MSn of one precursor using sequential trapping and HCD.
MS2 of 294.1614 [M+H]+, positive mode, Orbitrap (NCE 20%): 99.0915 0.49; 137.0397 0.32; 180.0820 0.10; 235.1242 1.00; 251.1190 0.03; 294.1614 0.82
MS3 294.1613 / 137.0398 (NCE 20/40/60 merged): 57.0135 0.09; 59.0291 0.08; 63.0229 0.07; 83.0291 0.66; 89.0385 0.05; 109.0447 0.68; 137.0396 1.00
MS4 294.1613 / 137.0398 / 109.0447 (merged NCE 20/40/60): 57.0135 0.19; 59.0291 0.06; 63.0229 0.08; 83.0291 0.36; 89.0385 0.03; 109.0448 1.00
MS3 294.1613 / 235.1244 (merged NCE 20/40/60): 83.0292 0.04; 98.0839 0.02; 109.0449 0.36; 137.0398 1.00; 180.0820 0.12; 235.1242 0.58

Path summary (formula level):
C15H21FN3O2+, minus C7H15N3O gives C8H6FO+, minus CO gives C7H6F+
C15H21FN3O2+, minus C2H5NO gives C13H16FN2O+
1. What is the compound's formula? C15H20FN3O2
2. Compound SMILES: C(C(=O)NC)N1CCN(C(=O)c2cc(C)ccc2F)CC1
